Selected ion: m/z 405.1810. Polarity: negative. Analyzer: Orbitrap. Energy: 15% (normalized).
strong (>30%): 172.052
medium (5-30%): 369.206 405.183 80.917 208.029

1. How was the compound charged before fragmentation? [M+Cl]-
2. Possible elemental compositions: C19H26N6O2 (-0.3 ppm), C18H36ClFO2S (+2.0 ppm), C13H32Cl2N8 (-3.0 ppm); 24 CHNOPSFCl formulas within 5 ppm
3. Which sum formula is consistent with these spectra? C19H26N6O2
4. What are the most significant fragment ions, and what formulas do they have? 369.206 C19H25N6O2-, 172.052 C9H6N3O-
5. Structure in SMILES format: CCN1CCN(C2CCN(C(=O)Nc3ccc(C)c4cn[nH]c34)CC2)C1=O
